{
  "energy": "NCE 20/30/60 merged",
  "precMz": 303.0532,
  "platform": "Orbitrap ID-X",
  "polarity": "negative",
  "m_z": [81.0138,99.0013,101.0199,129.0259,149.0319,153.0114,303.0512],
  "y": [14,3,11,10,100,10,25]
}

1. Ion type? [M-H]-
2. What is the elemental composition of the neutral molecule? C11H11F3N4OS
3. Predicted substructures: amide, pyrazole, thiazole, trifluoromethyl
4. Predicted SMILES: Cc1cc(C(F)(F)F)nn1CCC(=O)Nc1nccs1
